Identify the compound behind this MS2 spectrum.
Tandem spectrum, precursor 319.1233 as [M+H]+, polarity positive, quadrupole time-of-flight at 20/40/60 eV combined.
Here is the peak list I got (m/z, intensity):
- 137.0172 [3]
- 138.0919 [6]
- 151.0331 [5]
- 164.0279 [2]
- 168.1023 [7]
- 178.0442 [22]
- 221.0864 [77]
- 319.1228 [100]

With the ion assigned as [M+H]+, the free molecule has mass 319.1233 - 1.0073 = 318.1160.
Note: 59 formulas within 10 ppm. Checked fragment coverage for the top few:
C15H18N4O2S +3.1 ppm, 100%
C12H17ClF2N6 -3.5 ppm, 100%
C7H14F4N8O2 -4.9 ppm, 100%
C10H19ClN8S +5.8 ppm, 100%
Coverage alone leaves C15H18N4O2S and C12H17ClF2N6 tied. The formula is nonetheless C15H18N4O2S (+3.1 ppm, RDBE 9).
Consistent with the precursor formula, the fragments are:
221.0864 C10H13N4S+, loss of C5H6O2
178.0442 C8H8N3S+, loss of C7H11NO2
168.1023 C9H14NO2+, loss of C6H5N3S
138.0919 C8H12NO+, loss of C7H7N3OS
137.0172 C6H5N2S+, loss of C9H14N2O2
Each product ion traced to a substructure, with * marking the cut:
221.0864 *N1CCN(c2nc3cccnc3s2)CC1
168.1023 *CCN(CC*)C(=O)C1CCOC1
137.0172 *c1nc2cccnc2s1
Which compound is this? 1-(oxolane-3-carbonyl)-4-{[1,3]thiazolo[5,4-b]pyridin-2-yl}piperazine, C15H18N4O2S, SMILES O=C(C1CCOC1)N1CCN(c2nc3cccnc3s2)CC1.
